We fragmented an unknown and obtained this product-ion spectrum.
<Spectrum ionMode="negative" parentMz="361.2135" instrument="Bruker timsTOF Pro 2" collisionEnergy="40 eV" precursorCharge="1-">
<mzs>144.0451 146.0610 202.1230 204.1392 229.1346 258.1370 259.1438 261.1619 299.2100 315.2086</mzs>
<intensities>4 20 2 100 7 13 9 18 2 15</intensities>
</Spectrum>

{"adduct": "[M-H]-", "formula": "C20H30N2O4", "groups": "carboxylic acid, amide, tertiary amine, benzene ring, morpholine", "smiles": "CCC(C)N(CC(=O)O)C(=O)c1ccc(CN2CC(C)OC(C)C2)cc1"}
